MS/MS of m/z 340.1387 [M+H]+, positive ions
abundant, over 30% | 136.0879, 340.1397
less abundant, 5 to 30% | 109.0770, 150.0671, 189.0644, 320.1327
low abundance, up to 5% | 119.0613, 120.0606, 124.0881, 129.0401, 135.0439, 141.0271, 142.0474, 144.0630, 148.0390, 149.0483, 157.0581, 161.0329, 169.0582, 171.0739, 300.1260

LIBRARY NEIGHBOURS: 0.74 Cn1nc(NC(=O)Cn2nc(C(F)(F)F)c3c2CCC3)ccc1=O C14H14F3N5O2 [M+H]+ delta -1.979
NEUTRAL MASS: 339.1307
FORMULA: C15H16F3N5O
NEUTRAL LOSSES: FH (hydrogen fluoride) to 320.1327
SMILES: CCc1ncc(NC(=O)Cn2nc(C(F)(F)F)c3c2CCC3)cn1
NAME: N-(2-ethylpyrimidin-5-yl)-2-[3-(trifluoromethyl)-1H,4H,5H,6H-cyclopenta[c]pyrazol-1-yl]acetamide
INSTRUMENT: Bruker timsTOF Pro 2
COLLISION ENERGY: stepped 20/40/60 eV
CCS: 181.4
